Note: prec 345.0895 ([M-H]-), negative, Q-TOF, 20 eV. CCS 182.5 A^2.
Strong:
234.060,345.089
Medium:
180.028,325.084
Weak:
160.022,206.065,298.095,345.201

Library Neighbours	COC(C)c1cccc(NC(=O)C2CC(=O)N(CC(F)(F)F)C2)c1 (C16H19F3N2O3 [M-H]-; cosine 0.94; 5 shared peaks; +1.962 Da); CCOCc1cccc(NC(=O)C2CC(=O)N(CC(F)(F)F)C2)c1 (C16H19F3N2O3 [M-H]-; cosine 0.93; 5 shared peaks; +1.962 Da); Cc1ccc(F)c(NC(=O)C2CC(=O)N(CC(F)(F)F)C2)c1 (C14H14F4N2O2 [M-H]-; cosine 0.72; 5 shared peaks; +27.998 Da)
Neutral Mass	346.0963
Candidate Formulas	C15H17F3N2O2S (+1.4 ppm), C16H18F3O3P (+6.4 ppm), C17H16ClFN4O (-8.4 ppm); 101 CHNOPSFCl formulas within 10 ppm
Formula	C15H17F3N2O2S
Fragments	325.084 C15H15F2N2O2S-, 234.060 C12H12NO2S-, 180.028 C6H5F3NO2-
Neutral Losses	FH (hydrogen fluoride) to 325.084
Smiles	CSCc1cccc(NC(=O)C2CC(=O)N(CC(F)(F)F)C2)c1
